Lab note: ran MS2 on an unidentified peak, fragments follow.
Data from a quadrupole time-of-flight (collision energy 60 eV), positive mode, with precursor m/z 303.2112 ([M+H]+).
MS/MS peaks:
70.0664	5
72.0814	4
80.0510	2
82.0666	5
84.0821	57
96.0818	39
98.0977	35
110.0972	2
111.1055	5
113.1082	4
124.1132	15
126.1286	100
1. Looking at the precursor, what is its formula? C15H31N2O2S+
2. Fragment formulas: 126.1286 C8H16N+; 124.1132 C8H14N+; 98.0977 C6H12N+; 96.0818 C6H10N+; 84.0821 C5H10N+
3. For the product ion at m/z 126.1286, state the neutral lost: C7H15NO2S
4. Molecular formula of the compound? C15H30N2O2S
5. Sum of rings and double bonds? 2
6. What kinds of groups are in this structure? tertiary amine, sulfonamide, piperidine
7. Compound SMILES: CCCN1CCC(NS(=O)(=O)CC2CCCCC2)CC1
